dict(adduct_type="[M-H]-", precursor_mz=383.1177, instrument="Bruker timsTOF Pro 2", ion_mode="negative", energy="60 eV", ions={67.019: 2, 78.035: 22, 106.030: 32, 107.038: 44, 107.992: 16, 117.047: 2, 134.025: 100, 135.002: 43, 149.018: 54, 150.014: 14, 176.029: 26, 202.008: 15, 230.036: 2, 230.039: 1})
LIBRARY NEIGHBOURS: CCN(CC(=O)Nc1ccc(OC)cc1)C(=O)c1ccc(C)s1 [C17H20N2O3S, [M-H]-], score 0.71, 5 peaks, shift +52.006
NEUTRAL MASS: 384.1256
FORMULA: C19H20N4O3S
FRAGMENTS: 149.018 C7H5N2S-, 135.002 C6H3N2S-, 134.025 C7H4NO2-
SMILES: COCOc1ccc(NC(=O)C2CCCN2c2ncnc3sccc23)cc1
